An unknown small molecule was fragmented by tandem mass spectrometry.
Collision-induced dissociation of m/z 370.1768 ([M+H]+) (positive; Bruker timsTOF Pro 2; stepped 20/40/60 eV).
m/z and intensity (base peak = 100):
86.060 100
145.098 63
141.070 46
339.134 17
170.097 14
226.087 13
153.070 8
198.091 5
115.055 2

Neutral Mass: 369.1689
Precursor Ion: C20H24N3O4+
Fragments: 145.098 C6H13N2O2+, 141.070 C11H9+, 86.060 C4H8NO+
Formula: C20H23N3O4
Rdbe: 11
Groups: amide; benzene ring; morpholine
Smiles: CNC(=O)C1COCCN1C(=O)CNC(=O)Cc1cccc2ccccc12
